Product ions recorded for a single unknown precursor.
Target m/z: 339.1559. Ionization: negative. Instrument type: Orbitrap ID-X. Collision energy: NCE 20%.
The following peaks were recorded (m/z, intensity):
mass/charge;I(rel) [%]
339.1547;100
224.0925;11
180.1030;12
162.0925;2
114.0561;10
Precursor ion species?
[M-H]-
Best-fit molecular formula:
C16H24N2O6
What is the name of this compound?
Miridesap
Proposed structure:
O=C(O)C1CCCN1C(=O)CCCCC(=O)N1CCCC1C(=O)O
